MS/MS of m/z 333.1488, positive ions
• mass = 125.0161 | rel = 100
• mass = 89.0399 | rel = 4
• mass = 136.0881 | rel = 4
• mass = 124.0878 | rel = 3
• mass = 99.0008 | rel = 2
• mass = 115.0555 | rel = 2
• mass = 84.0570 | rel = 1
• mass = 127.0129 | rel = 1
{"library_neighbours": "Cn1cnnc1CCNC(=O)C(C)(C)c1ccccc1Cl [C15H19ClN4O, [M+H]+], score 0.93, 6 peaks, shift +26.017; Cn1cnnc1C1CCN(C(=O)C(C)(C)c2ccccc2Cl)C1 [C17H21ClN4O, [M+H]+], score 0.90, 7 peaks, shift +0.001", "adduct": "[M+H]+", "formula": "C17H21ClN4O", "fragments": "125.0161 C7H6Cl+, 124.0878 C6H10N3+", "diagnostic_ions": "125.0161 = chlorobenzyl", "groups": "amide; benzene ring; aryl chloride", "smiles": "CC(C)(C(=O)NCCc1nncn1C1CC1)c1ccccc1Cl", "instrument": "Bruker timsTOF Pro 2", "collision_energy": "60 eV", "ccs": "176.1"}
